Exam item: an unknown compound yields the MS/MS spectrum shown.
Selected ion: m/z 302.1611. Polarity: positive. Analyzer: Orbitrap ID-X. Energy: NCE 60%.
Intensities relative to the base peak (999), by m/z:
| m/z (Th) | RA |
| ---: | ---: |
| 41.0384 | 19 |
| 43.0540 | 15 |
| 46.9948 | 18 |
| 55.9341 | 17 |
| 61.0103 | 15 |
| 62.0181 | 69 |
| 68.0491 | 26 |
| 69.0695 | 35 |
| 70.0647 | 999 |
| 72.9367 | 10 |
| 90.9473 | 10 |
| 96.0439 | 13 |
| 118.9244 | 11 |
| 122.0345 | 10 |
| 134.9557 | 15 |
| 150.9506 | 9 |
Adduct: [M+H]+. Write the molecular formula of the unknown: C15H19N5O2. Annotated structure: N#Cc1nccnc1OC1CCN(C(=O)NC2CCCC2)C1.
